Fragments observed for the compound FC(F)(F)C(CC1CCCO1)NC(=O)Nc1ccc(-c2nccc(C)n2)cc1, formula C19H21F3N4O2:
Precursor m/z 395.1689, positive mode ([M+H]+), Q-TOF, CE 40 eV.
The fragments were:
98.0218 61
166.0845 40
184.0912 58
186.1032 187
212.0829 999
Collision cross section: 200.2
